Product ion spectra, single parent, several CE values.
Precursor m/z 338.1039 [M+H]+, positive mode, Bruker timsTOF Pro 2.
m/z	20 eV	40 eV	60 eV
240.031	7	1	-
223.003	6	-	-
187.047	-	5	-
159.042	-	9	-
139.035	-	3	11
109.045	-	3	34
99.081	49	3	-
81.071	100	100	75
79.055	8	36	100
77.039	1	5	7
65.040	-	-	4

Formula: C14H18F3NO3S
Smiles: O=S(=O)(NC1CCCOCC1)c1ccc(CC(F)(F)F)cc1
Name: N-(oxepan-4-yl)-4-(2,2,2-trifluoroethyl)benzene-1-sulfonamide
